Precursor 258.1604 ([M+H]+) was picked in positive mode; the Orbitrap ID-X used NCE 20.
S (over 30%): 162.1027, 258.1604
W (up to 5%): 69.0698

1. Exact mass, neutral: 257.1528
2. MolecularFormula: C15H19N3O
3. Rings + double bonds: 8
4. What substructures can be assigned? amide, pyridine, pyrrolidine
5. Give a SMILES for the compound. C1CC1C(C)C(=O)N1c2ccncc2N2CCC1C2
6. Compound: 2-cyclopropyl-1-{1,4,8-triazatricyclo[7.2.1.0,2,7]dodeca-2,4,6-trien-8-yl}propan-1-one
